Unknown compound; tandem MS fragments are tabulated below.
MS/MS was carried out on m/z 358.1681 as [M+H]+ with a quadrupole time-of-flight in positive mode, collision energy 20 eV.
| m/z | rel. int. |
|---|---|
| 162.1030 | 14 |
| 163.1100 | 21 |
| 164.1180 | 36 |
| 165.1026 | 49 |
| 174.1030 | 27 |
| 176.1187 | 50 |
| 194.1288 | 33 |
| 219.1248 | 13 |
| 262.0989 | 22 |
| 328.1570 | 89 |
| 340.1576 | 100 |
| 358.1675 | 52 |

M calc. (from [M+H]+): 358.1681 - 1.0073 = 357.1608 Da
53 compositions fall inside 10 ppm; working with C18H20FN5O2 (+2.0 ppm; RDBE 11).
Subformula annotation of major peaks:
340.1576 C18H19FN5O+, loss of water (H2O)
328.1570 C17H19FN5O+, loss of formaldehyde (CH2O)
262.0989 C13H13FN3O2+, loss of C5H8N2
194.1288 C10H16N3O+, loss of C8H5FN2O
176.1187 C10H14N3+, loss of C8H7FN2O2
174.1030 C10H12N3+, loss of C8H9FN2O2
165.1026 C9H13N2O+, loss of C9H8FN3O
164.1180 C9H14N3+, loss of C9H7FN2O2
162.1030 C9H12N3+, loss of C9H9FN2O2
With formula C18H20FN5O2, the structure that explains the spectrum is Cc1nn(C)cc1C1OCCC1NCc1nc(-c2ccccc2F)no1.
